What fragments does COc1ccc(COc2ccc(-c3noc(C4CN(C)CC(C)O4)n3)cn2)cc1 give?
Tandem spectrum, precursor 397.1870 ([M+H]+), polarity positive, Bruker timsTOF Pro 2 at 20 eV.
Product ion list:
<m_z>397.1882 121.0656 114.0921 86.0973 140.0713</m_z>
<i>100 60 42 4 2</i>
<label>"C21H25N4O4+" "C8H9O+" "C6H12NO+" "C5H12N+" ""</label>
